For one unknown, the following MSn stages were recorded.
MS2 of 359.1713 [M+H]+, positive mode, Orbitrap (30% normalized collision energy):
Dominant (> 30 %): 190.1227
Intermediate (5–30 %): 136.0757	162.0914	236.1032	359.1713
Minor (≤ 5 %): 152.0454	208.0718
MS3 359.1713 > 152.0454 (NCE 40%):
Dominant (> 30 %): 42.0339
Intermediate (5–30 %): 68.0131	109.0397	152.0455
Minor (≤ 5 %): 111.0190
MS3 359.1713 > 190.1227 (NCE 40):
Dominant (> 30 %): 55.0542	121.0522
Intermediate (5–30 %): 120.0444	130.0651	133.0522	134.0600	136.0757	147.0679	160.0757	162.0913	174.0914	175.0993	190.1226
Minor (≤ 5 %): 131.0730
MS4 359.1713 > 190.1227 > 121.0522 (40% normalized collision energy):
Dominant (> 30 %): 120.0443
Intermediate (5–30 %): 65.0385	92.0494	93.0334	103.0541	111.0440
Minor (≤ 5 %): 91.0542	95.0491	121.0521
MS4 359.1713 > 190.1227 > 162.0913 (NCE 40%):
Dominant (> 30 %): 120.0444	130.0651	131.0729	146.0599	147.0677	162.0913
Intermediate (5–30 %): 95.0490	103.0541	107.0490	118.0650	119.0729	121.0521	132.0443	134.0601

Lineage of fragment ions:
C18H23N4O4+ -(C12H17NO2)-> C6H6N3O2+
C18H23N4O4+ -(C6H7N3O3)-> C12H16NO+ -(C5H9)-> C7H7NO+
C18H23N4O4+ -(C6H7N3O3)-> C12H16NO+ -(C2H4)-> C10H12NO+
1. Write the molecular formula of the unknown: C18H22N4O4
2. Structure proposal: COc1ccccc1N1CCC(NC(=O)c2cn(C)c(=O)[nH]c2=O)CC1
